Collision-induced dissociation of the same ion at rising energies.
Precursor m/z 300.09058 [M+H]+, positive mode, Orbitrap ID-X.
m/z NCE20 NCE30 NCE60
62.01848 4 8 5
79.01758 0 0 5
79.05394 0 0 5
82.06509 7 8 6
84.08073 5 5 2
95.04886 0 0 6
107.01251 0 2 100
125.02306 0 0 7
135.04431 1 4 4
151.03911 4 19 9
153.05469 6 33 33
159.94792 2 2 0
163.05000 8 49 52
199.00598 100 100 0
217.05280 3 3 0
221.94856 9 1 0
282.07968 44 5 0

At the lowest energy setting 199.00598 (C8H7O4S+) is the base peak; at the highest, 107.01251 (C6H3O2+) is.
1. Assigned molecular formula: C13H17NO5S
2. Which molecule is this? 1-(2,3-dihydro-1,4-benzodioxine-6-sulfonyl)-3-methylpyrrolidin-3-ol
3. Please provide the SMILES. CC1(O)CCN(S(=O)(=O)c2ccc3c(c2)OCCO3)C1
